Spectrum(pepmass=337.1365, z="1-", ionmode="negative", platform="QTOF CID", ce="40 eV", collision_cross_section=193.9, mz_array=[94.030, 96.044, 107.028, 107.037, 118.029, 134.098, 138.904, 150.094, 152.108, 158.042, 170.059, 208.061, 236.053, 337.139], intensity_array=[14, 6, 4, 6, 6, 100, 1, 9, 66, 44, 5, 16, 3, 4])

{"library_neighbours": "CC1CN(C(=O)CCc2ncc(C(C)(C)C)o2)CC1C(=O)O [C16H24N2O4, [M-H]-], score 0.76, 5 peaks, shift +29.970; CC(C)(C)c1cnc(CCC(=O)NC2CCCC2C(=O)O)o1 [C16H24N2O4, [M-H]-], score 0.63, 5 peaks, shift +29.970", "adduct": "[M-H]-", "formula": "C17H20F2N2O3", "precursor_ion": "C17H19F2N2O3-", "fragments": "158.042 C7H6F2NO-; 152.108 C9H14NO-; 94.030 C5H4NO-", "smiles": "CC(C)(C)c1cnc(CCC(=O)Nc2ccc(OC(F)F)cc2)o1"}
